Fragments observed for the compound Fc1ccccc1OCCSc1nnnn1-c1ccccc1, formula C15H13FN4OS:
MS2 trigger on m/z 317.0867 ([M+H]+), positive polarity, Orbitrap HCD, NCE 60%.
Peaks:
# ABUNDANT (above 30% of base peak)
91.0539 [C7H7+],109.0446 [C7H6F+],115.0010,142.9960,150.0245
# LESS ABUNDANT (5-30%)
58.9947 [C2H3S+],65.0383 [C5H5+],111.0602 [C7H8F+],117.0445,118.0524,119.0601,122.0057,123.0351,139.0553 [C8H8FO+],149.0168,151.0324
